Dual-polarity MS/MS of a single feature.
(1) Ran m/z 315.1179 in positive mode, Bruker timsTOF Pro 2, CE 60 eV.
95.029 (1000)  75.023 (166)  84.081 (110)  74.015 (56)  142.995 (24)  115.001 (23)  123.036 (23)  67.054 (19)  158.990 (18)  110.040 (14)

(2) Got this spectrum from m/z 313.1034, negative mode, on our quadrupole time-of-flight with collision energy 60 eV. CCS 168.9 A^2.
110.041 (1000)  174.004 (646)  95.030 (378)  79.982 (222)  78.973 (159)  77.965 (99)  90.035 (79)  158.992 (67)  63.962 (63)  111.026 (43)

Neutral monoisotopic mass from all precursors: 314.1106 from 315.1179 as [M+H]+, 314.1107 from 313.1034 as [M-H]-.
1. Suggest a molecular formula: C14H19FN2O3S
2. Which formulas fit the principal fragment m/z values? from the [M+H]+ precursor, 95.029 C6H4F+; 84.081 C5H10N+; 75.023 C6H3+; 74.015 C6H2+
3. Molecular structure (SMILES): O=S(=O)(NC1(C(=O)NCC)CCCC1)c1ccc(F)cc1
4. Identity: N-ethyl-1-(4-fluorobenzenesulfonamido)cyclopentane-1-carboxamide
